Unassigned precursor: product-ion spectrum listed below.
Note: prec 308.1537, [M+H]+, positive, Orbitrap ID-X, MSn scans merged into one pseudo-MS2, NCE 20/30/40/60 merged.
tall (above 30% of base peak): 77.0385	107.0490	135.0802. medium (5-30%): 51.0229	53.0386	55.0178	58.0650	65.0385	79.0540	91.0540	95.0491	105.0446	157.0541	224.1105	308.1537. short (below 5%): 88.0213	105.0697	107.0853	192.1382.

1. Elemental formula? C14H21N5OS
2. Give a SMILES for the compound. CCOc1cccc(CNCCCSc2nnnn2C)c1
